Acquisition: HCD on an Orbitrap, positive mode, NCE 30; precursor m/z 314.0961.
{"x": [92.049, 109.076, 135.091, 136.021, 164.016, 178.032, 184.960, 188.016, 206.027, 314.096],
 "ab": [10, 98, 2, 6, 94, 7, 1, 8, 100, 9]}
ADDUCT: [M+H]+
NEUTRAL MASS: 313.0885
CANDIDATE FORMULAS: C16H15N3O2S (+1.0 ppm), C12H18ClF2NO4 (-1.3 ppm), C13H16FN3O3S (-2.6 ppm); 25 CHNOPSFCl formulas within 5 ppm
FORMULA: C16H15N3O2S
FRAGMENTS: 206.027 C10H8NO2S+; 188.016 C10H6NOS+; 178.032 C9H8NOS+; 164.016 C8H6NOS+; 136.021 C7H6NS+; 109.076 C6H9N2+; 92.049 C6H6N+
RDBE: 11
SMILES: O=C(CC1Sc2ccccc2NC1=O)NCc1cccnc1
